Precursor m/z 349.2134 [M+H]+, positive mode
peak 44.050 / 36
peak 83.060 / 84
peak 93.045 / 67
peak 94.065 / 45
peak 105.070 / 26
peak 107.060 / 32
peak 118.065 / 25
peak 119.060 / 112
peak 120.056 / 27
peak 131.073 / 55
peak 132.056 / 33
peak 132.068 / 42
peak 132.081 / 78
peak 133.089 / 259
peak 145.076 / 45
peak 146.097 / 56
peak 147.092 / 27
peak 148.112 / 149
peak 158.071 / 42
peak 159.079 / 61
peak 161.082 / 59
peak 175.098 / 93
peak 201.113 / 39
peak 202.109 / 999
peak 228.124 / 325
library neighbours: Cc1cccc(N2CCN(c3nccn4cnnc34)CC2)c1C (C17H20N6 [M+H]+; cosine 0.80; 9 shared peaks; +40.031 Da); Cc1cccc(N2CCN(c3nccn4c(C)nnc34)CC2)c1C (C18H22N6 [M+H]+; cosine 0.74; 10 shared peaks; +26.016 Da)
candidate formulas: C12H25F5N6 (+0.1 ppm), C20H24N6 (-0.3 ppm), C19H28F4O (-4.3 ppm), C9H27ClF2N10 (-4.5 ppm); 15 CHNOPSFCl formulas within 5 ppm
formula: C20H24N6
precursor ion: C20H25N6+
fragments: 228.124 C12H14N5+; 202.109 C10H12N5+; 133.089 C9H11N+
groups: aniline nitrogen, benzene ring, piperazine, pyrazole, pyrimidine
smiles: Cc1cnn(-c2cc(N3CCN(c4cccc(C)c4C)CC3)ncn2)c1
instrument: Orbitrap ID-X
collision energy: 60% (normalized)
